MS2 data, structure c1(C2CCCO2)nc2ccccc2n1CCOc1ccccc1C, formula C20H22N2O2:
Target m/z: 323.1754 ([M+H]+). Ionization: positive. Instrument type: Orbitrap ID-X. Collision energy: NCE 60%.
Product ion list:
S (over 30%): [132.0677 [C8H8N2+], 171.0913 [C11H11N2+], 173.0706 [C10H9N2O+], 160.0990 [C10H12N2+]]
M (5 to 30%): [185.1069 [C12H13N2+], 118.0520 [C7H6N2+], 173.1069 [C11H13N2+], 91.0538 [C7H7+]]
